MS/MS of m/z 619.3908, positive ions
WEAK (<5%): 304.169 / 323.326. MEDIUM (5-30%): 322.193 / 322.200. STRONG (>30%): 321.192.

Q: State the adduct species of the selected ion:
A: [2M+Na]+
Q: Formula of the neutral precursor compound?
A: C14H26N4O3
Q: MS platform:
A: Bruker timsTOF Pro 2
Q: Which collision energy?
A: 40 eV
Q: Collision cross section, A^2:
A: 258.8
